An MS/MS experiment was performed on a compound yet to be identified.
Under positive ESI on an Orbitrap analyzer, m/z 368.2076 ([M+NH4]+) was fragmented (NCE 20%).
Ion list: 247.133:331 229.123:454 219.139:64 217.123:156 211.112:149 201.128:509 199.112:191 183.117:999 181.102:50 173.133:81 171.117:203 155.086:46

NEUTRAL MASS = 350.1729
FRAGMENTS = 247.133 C15H19O3+; 229.123 C15H17O2+; 201.128 C14H17O+; 199.112 C14H15O+; 183.117 C14H15+
FORMULA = C19H26O6
RDBE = 7
SMILES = C=C1C(=O)OC2C=C(CO)CCCC(CO)CC(OC(=O)C(=C)C)C12
